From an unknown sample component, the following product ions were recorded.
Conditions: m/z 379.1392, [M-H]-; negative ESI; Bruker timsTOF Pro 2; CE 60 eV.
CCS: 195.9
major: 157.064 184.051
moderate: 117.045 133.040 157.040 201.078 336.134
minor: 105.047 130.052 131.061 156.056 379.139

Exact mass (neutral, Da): 380.1460
Major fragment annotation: 336.134 C17H17F3N3O-, 201.078 C10H9N4O-, 184.051 C10H6N3O-, 157.064 C11H9O-, 156.056 C9H6N3-
Calculated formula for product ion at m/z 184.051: C10H6N3O-
In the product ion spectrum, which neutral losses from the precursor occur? CHNO (isocyanic acid) to 336.134
Best-fit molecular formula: C18H19F3N4O2
From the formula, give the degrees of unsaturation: 10
Report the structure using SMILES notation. NC(=O)c1ccn(-c2ccc(NC(=O)C3CCC(C(F)(F)F)CC3)cc2)n1
Molecule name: 1-{4-[4-(trifluoromethyl)cyclohexaneamido]phenyl}-1H-pyrazole-3-carboxamide
